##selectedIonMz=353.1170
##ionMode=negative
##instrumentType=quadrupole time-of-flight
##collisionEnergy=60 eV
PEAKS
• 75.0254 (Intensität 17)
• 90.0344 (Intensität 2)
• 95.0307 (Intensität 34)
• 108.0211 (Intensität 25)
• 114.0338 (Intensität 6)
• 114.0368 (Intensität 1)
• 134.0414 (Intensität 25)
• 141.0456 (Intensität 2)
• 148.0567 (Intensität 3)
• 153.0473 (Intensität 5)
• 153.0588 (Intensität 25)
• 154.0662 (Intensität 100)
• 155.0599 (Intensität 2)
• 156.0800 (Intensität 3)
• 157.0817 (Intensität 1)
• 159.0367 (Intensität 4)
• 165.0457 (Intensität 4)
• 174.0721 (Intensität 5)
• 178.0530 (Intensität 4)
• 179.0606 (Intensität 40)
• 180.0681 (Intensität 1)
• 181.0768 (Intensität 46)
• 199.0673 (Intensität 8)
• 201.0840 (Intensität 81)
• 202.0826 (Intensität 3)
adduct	[M-H]-
formula	C17H15FN6O2
smiles	c1ccc(-n2nc(C(=O)Nc3cc(C(N)=O)n[nH]3)c3c2CCC3)c(F)c1
name	5-[1-(2-fluorophenyl)-1H,4H,5H,6H-cyclopenta[c]pyrazole-3-amido]-1H-pyrazole-3-carboxamide
